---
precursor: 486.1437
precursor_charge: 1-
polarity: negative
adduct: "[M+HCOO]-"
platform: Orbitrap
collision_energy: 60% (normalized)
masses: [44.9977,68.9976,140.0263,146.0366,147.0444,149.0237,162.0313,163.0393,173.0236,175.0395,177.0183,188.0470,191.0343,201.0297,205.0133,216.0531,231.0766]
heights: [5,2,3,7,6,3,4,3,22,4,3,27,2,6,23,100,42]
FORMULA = C23H24ClN3O4
SMILES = COc1ccc(-c2ccc(=O)n(CCCC(=O)Nc3cccc(Cl)c3C)n2)cc1OC
